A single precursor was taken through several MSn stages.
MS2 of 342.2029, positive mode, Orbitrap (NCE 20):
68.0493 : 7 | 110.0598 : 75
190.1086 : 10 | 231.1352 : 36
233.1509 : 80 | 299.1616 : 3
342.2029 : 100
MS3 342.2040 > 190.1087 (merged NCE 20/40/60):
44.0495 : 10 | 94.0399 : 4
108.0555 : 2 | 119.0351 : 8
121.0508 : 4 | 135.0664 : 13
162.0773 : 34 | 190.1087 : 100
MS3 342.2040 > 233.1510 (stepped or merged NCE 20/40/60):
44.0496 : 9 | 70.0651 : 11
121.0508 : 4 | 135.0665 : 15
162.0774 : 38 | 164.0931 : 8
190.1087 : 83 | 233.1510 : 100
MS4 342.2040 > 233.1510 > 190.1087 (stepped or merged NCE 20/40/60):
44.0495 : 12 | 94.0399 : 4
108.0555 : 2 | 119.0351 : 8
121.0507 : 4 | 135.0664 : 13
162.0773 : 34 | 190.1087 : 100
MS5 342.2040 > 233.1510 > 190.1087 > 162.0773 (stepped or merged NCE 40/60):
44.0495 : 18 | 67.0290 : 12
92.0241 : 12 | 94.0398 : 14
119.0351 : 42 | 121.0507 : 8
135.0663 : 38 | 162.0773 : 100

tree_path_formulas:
C17H24N7O+ -(C8H12N2O)-> C9H12N5+
C17H24N7O+ -(C6H7NO)-> C11H17N6+ -(C2H5N)-> C9H12N5+ -(C2H4)-> C7H8N5+
Ion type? [M+H]+
Composition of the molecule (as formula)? C17H23N7O
Which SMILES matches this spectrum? CCn1cnc2c(N3CCN(Cc4c(C)noc4C)CC3)ncnc21
